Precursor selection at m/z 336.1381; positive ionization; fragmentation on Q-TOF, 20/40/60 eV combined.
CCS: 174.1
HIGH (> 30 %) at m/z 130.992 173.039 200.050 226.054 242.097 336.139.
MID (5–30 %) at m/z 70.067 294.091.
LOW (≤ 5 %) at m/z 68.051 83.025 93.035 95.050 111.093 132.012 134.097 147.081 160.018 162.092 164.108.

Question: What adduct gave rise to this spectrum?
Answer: [M+H]+
Question: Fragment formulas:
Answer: 294.091 C13H16N3O3S+; 242.097 C10H16N3O2S+; 226.054 C10H12NO3S+; 130.992 C3H3N2O2S+; 70.067 C4H8N+
Question: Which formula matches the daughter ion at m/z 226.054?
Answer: C10H12NO3S+
Question: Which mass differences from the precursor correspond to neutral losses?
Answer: C3H6 (propene) to 294.091
Question: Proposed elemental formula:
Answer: C16H21N3O3S
Question: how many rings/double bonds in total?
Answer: 8
Question: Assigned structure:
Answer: CC(C)n1cc(S(=O)(=O)N2CCC(Oc3ccccc3)C2)cn1
